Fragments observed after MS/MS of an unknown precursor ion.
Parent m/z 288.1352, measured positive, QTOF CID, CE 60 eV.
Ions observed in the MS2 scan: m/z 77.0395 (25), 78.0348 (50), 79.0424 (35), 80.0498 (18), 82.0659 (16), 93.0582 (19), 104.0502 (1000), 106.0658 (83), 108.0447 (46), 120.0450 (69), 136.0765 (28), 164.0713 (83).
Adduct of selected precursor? [M+H]+. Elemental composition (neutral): C15H17N3O3. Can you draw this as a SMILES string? COC(=O)C(Cc1ccncc1)NC(=O)c1cccn1C. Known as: methyl 2-[(1-methyl-1H-pyrrol-2-yl)formamido]-3-(pyridin-4-yl)propanoate.
